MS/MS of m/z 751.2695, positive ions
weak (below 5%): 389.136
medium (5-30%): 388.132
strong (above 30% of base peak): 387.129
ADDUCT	[2M+Na]+
FORMULA	C19H19F3N2O2
INSTRUMENT	Bruker timsTOF Pro 2
COLLISION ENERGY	stepped 20/40/60 eV
CCS	264.9
